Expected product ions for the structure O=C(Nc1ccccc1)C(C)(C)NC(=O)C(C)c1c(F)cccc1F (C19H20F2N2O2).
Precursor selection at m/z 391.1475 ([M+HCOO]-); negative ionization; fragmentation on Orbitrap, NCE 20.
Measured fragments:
ABUNDANT: 325.1352 [C19H18FN2O2-]. LESS ABUNDANT: 92.0500 [C6H6N-], 164.0513 [C9H7FNO-], 345.1415 [C19H19F2N2O2-].
